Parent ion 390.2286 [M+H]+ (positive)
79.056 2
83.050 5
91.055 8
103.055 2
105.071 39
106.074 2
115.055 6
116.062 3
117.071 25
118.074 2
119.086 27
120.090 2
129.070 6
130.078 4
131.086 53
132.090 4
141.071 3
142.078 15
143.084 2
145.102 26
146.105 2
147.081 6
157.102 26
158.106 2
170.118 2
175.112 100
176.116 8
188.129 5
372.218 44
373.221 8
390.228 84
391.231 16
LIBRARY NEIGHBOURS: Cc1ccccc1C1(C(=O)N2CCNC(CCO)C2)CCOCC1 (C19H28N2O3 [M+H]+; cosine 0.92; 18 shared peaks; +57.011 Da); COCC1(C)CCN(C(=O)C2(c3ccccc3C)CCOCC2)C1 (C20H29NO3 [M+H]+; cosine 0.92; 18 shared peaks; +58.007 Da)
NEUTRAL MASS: 389.2202
FORMULA: C22H31NO5
FRAGMENTS: 372.218 C22H30NO4+, 175.112 C12H15O+, 131.086 C10H11+, 119.086 C9H11+, 105.071 C8H9+
RDBE: 8
SMILES: Cc1ccccc1C1(C(=O)NCC(CC2CCOCC2)C(=O)O)CCOCC1
NAME: 3-{[4-(2-methylphenyl)oxan-4-yl]formamido}-2-[(oxan-4-yl)methyl]propanoic acid
INSTRUMENT: Bruker timsTOF Pro 2
COLLISION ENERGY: 20/40/60 eV combined
CCS: 192.7
